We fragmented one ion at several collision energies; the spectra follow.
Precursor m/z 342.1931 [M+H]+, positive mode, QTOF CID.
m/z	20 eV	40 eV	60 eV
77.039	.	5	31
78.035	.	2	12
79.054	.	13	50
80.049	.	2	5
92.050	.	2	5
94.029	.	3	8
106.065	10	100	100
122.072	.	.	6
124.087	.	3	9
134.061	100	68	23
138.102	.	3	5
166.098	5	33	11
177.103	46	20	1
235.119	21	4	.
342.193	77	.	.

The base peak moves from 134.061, C8H8NO+, at the lowest energy to 106.065, C7H8N+, at the highest.
- Which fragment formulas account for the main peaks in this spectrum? 235.119 C11H15N4O2+, 177.103 C10H13N2O+, 166.098 C8H12N3O+, 134.061 C8H8NO+, 106.065 C7H8N+, 78.035 C5H4N+, 77.039 C6H5+
- Neutral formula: C18H23N5O2
- Putative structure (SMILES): c1cnc(N(C)C)nc1C1CN(C(=O)c2cccn2C2CC2)CCO1
